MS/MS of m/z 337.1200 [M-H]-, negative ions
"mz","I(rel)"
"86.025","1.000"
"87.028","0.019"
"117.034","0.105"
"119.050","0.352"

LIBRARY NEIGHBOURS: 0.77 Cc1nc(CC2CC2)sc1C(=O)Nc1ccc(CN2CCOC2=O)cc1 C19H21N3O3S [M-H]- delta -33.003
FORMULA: C19H18N2O4
FRAGMENTS: 119.050 C8H7O-, 117.034 C8H5O-, 86.025 C3H4NO2-
RDBE: 12
SMILES: O=C(Nc1ccc(CN2CCOC2=O)cc1)C1Cc2ccccc2O1
INSTRUMENT: Bruker timsTOF Pro 2
COLLISION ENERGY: 60 eV
CCS: 191.1
